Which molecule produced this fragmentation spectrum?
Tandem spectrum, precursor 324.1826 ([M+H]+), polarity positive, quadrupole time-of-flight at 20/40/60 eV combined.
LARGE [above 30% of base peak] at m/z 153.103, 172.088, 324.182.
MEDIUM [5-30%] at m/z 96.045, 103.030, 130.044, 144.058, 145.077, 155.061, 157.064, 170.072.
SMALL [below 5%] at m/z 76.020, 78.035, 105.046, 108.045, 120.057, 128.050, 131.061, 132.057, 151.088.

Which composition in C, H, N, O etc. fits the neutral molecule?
C18H21N5O
Give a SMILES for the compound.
CN(C)Cc1cc(OC2CCN(c3ncccc3C#N)C2)ccn1
